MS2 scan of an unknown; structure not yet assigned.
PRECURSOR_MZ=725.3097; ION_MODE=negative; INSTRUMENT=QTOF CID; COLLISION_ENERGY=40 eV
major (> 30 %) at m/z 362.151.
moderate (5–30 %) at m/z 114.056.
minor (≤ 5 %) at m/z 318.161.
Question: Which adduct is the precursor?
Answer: [2M-H]-
Question: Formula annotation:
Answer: C21H21N3O3
Question: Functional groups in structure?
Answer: carboxylic acid, amide, benzene ring, pyrrolidine, imidazole
Question: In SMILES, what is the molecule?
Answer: O=C(O)C1CCN(C(=O)CCc2nc3ccccc3n2-c2ccccc2)C1
